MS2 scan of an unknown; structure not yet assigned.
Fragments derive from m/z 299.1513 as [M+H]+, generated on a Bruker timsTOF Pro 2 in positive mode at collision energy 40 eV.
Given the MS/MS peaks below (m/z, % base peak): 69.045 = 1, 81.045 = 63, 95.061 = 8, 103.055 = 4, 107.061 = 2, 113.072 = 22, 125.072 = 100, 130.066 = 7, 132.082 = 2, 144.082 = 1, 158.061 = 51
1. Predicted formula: C16H18N4O2
2. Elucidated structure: Cc1ccc2cc(C(=O)NCc3cnn(CCO)c3)[nH]c2c1
3. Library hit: N-{[1-(2-hydroxyethyl)-1H-pyrazol-4-yl]methyl}-6-methyl-1H-indole-2-carboxamide
